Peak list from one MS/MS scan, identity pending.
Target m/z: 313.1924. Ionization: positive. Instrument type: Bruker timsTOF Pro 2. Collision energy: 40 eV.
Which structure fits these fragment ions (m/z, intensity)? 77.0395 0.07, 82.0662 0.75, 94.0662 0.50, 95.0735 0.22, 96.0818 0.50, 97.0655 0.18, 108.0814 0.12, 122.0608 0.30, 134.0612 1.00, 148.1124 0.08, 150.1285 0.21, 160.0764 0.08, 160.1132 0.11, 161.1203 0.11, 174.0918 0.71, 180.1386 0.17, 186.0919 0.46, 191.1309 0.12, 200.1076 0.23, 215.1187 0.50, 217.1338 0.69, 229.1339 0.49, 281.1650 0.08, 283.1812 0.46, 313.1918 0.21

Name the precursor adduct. [M+H]+. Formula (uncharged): C19H24N2O2. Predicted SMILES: Cc1cccc2nc(C3CCN(CC4=CCCOC4)CC3)oc12.
